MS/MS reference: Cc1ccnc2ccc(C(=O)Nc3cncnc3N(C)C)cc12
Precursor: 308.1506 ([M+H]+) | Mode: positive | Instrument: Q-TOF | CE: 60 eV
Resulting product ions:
strong (>30%): 115.0551 142.0661 [C10H8N+]
medium (5-30%): 96.0562 [C4H6N3+] 109.0638 116.0502 123.0680 [C5H7N4+] 137.0836 [C6H9N4+] 140.0507 [C10H6N+] 141.0572 [C10H7N+] 154.0655 [C11H8N+] 170.0605 [C11H8NO+] 181.0765
CCS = 179.4
